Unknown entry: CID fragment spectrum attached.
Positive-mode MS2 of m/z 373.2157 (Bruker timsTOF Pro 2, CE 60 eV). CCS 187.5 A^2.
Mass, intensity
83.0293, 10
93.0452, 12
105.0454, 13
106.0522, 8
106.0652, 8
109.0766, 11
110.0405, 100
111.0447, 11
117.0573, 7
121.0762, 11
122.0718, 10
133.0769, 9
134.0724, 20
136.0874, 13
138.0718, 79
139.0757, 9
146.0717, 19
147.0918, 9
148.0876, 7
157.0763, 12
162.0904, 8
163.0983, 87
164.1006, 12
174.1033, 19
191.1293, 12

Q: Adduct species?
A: [M+H]+
Q: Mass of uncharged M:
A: 372.2074
Q: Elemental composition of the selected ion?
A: C19H26FN6O+
Q: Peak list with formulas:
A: 163.0983 C8H11N4+; 146.0717 C8H8N3+; 138.0718 C8H9FN+; 136.0874 C7H10N3+; 110.0405 C6H5FN+
Q: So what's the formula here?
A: C19H25FN6O
Q: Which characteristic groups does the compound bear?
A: amide, secondary amine, pyridine, pyrrolidine, pyrimidine, aryl fluoride
Q: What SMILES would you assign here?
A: CCC(NC1CCN(c2nc(C(N)=O)nc(C)c2C)C1)c1ccc(F)cn1
